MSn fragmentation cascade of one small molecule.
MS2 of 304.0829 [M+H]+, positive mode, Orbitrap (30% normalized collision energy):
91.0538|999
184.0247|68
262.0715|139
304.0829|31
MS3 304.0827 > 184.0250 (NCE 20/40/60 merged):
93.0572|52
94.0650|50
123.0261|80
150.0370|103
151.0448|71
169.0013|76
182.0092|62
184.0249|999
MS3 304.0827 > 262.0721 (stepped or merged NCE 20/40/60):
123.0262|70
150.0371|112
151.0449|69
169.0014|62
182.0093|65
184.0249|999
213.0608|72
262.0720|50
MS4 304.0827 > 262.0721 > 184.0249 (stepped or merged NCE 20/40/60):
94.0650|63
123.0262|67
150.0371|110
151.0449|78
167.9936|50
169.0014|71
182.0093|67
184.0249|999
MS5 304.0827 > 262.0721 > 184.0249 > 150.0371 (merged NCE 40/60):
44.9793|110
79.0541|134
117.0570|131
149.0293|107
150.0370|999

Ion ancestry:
C16H18NOS2+ -(C8H8O)-> C8H10NS2+
C16H18NOS2+ -(C2H2O)-> C14H16NS2+ -(C6H6)-> C8H10NS2+ -(H2S)-> C8H8NS+
Q: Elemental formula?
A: C16H17NOS2
Q: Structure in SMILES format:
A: c1(SC)cc(C)n(Cc2ccccc2)c(=S)c1C(C)=O
Q: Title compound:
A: 1-[1-benzyl-6-methyl-4-(methylsulfanyl)-2-thioxo-1,2-dihydro-3-pyridinyl]ethanone
